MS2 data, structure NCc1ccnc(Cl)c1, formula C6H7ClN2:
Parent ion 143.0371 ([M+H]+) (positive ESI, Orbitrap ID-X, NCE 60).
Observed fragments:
126.0106	58 "C6H5ClN+"
114.0105	999 "C5H5ClN+"
108.0682	29 "C6H8N2+"
107.0604	31 "C6H7N2+"
98.9996	144
91.0416	56 "C6H5N+"
90.0338	86 "C6H4N+"
80.0494	151 "C5H6N+"
78.0337	178 "C5H4N+"
72.9838	98
65.0385	29
63.0228	47 "C5H3+"
51.0229	41
